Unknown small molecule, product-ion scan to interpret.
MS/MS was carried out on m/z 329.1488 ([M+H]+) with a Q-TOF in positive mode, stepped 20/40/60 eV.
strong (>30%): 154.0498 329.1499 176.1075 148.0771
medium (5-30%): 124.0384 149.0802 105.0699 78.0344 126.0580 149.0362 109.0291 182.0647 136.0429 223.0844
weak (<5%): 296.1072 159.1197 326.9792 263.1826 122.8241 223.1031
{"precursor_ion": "C18H21N2O4+", "formula": "C18H20N2O4", "rdbe": "10", "groups": "amide, methoxy, benzene ring, pyridine", "smiles": "CCOc1ccc2c(c1)CCN(C(=O)c1c[nH]c(=O)cc1OC)C2"}
